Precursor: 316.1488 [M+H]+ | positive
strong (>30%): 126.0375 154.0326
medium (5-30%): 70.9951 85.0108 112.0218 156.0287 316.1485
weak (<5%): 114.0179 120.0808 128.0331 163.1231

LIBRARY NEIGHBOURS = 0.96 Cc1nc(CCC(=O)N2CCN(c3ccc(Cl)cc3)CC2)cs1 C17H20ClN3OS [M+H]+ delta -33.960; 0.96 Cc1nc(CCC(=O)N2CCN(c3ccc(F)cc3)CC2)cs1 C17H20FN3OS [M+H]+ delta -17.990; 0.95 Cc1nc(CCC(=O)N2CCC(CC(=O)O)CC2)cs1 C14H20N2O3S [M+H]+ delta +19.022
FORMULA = C17H21N3OS
GROUPS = amide; aniline nitrogen; benzene ring; piperazine; thiazole
SMILES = Cc1nc(CCC(=O)N2CCN(c3ccccc3)CC2)cs1
INSTRUMENT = Bruker timsTOF Pro 2
COLLISION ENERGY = 20/40/60 eV combined
CCS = 180.1
